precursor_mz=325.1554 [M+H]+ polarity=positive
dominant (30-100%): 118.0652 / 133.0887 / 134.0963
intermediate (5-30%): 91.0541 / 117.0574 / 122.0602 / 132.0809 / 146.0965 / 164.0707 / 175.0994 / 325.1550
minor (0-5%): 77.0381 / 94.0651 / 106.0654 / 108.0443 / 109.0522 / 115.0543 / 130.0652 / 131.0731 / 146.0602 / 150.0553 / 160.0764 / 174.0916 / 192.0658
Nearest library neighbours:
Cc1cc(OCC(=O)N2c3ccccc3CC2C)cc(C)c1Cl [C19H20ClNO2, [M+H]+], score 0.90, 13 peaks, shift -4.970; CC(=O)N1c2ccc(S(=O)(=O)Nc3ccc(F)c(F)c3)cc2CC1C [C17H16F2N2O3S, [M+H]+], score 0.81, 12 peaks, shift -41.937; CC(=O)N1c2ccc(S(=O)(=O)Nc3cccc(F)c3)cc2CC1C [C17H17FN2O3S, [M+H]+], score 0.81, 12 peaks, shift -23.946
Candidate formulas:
C16H21FN2O4 (-1.3 ppm), C19H20N2O3 (+2.3 ppm), C9H18F6N6 (-4.9 ppm), C16H24N2O3S (-8.1 ppm); 42 CHNOPSFCl formulas within 10 ppm
Deduce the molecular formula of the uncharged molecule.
C19H20N2O3
Elemental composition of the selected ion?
C19H21N2O3+
Which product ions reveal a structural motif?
91.0541 = benzyl/tropylium
Identify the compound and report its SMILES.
c1cc(OCC(=O)N2c3ccccc3CC2C)ccc1NC(C)=O
MS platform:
Bruker timsTOF Pro 2
Energy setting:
20/40/60 eV combined
CCS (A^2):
184.8
